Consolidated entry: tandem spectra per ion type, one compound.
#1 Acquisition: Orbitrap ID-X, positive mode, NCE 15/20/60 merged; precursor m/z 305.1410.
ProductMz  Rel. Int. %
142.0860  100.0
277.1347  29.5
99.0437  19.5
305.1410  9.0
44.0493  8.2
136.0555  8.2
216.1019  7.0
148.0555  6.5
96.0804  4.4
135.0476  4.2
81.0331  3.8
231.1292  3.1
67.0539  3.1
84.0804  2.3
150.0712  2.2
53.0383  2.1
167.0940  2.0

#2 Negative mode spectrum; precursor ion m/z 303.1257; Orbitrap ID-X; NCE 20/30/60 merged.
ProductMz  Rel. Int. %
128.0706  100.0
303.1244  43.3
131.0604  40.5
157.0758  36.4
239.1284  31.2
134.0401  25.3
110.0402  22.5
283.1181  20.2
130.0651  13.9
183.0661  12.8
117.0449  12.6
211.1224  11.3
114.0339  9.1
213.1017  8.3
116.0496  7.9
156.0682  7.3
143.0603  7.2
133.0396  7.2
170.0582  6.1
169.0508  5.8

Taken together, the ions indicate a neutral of 304.1337 from 305.1410 as [M+H]+; 304.1330 from 303.1257 as [M-H]-.
FORMULA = C15H17FN4O2
FRAGMENTS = from the [M+H]+ precursor, 142.0860 C7H12NO2+; 99.0437 C5H7O2+; 96.0804 C6H10N+; 81.0331 C5H5O+; 44.0493 C2H6N+
SMILES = O=C(O)C1CCN(Cc2cnnn2-c2ccccc2F)CC1
